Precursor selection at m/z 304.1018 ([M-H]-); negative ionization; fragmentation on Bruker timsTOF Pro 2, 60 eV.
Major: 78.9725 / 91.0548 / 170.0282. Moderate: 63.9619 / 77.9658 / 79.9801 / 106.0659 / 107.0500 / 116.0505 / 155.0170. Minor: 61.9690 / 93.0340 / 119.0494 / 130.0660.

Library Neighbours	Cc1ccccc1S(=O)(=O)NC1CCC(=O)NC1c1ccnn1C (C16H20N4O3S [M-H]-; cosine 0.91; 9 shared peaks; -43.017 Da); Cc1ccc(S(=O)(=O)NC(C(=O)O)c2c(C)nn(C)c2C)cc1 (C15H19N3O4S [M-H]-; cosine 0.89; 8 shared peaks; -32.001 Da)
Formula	C16H19NO3S
Smiles	c1cccc(C)c1S(=O)(=O)NC(CO)Cc1ccccc1
Name	N-[(2R)-1-hydroxy-3-phenylpropan-2-yl]-2-methylbenzene-1-sulfonamide
